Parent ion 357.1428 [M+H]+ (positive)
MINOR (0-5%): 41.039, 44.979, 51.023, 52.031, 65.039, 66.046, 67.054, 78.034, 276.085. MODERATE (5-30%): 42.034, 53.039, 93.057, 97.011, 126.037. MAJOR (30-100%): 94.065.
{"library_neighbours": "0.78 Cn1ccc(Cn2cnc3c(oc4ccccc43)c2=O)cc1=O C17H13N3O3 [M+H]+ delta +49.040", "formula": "C20H21FN2OS", "groups": "amide, benzene ring, thiophene, aryl fluoride", "smiles": "Cn1cccc1CN(Cc1cccs1)C(=O)CCc1ccccc1F", "instrument": "Orbitrap ID-X, MSn scans merged into one pseudo-MS2", "collision_energy": "NCE 15/20/40/60 merged"}
